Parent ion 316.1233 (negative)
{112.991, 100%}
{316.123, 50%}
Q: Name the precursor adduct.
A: [M-H]-
Q: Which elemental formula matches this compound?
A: C17H20ClN3O
Q: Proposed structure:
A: Cc1ccccc1C(CC(C)C)NC(=O)c1ncncc1Cl
Q: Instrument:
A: Bruker timsTOF Pro 2
Q: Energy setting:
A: stepped 20/40/60 eV
Q: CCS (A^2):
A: 176.9
